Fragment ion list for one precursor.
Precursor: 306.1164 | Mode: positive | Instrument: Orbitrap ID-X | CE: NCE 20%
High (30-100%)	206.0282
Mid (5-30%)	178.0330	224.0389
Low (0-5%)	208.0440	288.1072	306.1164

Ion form [M+H]+; neutral M computed as 306.1164 - 1.0073 = 305.1091.
Of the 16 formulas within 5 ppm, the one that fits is C16H19NO3S (+1.8 ppm, RDBE 8).
Can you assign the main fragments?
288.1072 C16H18NO2S+, loss of water (H2O)
224.0389 C10H10NO3S+, loss of C6H10
206.0282 C10H8NO2S+, loss of C6H12O
178.0330 C9H8NOS+, loss of C7H12O2
Cleavage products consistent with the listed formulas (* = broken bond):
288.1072 *c1c([S+]([O-])C2CCCCC2)c(=O)n(C)c2ccccc12
224.0389 *[S+]([O-])c1c(O)c2ccccc2n(C)c1=O
206.0282 *[S+](*)c1c(O)c2ccccc2n(C)c1=O
Identified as 3-(cyclohexylsulfinyl)-4-hydroxy-1-methyl-2(1H)-quinolinone (C16H19NO3S); SMILES: Cn1c(=O)c([S+]([O-])C2CCCCC2)c(O)c2ccccc21
